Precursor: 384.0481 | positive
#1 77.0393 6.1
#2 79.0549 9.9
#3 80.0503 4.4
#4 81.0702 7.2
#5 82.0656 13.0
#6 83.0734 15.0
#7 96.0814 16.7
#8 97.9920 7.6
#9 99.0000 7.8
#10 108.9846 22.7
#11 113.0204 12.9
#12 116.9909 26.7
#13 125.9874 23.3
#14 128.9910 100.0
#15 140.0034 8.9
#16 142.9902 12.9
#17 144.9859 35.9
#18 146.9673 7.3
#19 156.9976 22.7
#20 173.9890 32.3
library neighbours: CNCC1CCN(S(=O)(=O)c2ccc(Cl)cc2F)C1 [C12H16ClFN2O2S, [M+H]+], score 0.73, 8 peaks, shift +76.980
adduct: [M+H]+
candidate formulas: C14H16ClF2NO5S (+0.6 ppm), C12H13ClF3N5O2S (-5.8 ppm), C8H14F4N5O4PS (-8.4 ppm); 176 CHNOPSFCl formulas within 10 ppm
formula: C14H16ClF2NO5S
smiles: O=C(O)CC1CCCN(S(=O)(=O)c2cc(Cl)ccc2OC(F)F)C1
instrument: Bruker timsTOF Pro 2
collision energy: 60 eV
ccs: 173.9
